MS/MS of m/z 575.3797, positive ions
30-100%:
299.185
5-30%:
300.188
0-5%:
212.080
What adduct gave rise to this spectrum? [2M+Na]+. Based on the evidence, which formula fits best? C15H24N4O. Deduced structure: CCN(C(=O)NC(c1nccc(C)n1)C1CC1)C(C)C. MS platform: Bruker timsTOF Pro 2. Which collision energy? 20/40/60 eV combined. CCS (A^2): 242.5.
